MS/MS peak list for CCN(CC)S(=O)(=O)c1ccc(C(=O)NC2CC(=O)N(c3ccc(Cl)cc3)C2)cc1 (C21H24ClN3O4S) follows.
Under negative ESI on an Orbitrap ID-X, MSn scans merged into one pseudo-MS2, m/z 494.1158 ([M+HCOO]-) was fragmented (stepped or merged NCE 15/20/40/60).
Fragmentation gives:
short (≤ 5 %): 150.0114,312.0666,165.9967,209.0385,126.0114,102.0350
medium (5–30 %): 139.9938,255.0806,136.0437,184.0433,117.0219,119.0378,64.9702
tall (> 30 %): 41.9983,448.1103,192.0219
